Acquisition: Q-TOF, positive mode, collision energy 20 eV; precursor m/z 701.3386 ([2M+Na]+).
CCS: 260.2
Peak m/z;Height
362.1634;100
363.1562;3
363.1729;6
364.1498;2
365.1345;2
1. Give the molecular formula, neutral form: C20H22FN3O
